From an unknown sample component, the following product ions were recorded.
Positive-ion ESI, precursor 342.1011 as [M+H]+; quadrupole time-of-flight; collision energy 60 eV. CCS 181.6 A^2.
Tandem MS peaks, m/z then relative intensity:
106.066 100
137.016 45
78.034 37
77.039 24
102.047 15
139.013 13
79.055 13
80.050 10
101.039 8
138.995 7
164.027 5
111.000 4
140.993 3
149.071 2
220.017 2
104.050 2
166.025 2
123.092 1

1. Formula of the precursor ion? C18H17ClN3O2+
2. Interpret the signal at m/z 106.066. C7H8N+
3. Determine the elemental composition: C18H16ClN3O2
4. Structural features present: amide; benzene ring; pyridine; aryl chloride
5. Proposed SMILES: CC(NC(=O)Cc1coc(-c2ccc(Cl)cc2)n1)c1cccnc1
